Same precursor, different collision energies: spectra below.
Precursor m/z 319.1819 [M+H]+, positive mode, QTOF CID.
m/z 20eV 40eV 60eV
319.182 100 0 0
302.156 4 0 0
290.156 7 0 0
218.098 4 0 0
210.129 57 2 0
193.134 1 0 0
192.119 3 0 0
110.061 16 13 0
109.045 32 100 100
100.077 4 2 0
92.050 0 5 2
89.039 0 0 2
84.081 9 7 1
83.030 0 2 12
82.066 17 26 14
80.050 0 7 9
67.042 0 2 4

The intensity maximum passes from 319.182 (C18H24FN2O2+) at low energy to 109.045 (C7H6F+) at high energy.
1. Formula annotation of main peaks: 210.129 C12H17FNO+; 110.061 C6H8NO+; 109.045 C7H6F+; 82.066 C5H8N+
2. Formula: C18H23FN2O2
3. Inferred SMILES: O=C(C1C2CNCC21)N1CCC(OCc2ccc(F)cc2)CC1
